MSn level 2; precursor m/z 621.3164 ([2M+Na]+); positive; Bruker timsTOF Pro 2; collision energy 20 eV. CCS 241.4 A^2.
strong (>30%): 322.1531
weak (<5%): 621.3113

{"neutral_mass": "299.1634", "formula": "C17H21N3O2", "fragments": "322.1531 C17H21N3NaO2+"}
